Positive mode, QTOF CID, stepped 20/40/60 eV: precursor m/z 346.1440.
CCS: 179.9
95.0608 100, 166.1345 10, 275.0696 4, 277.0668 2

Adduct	[M+H]+
Candidate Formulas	C17H20ClN5O (+3.1 ppm), C9H24ClN7O3S (+5.0 ppm), C11H25ClFN5O2S (-9.9 ppm); 65 CHNOPSFCl formulas within 10 ppm
Formula	C17H20ClN5O
Rdbe	10
Smiles	CCCN(Cc1nnc(-c2ccccc2Cl)o1)Cc1ccnn1C
Name	{[5-(2-chlorophenyl)-1,3,4-oxadiazol-2-yl]methyl}[(1-methyl-1H-pyrazol-5-yl)methyl]propylamine
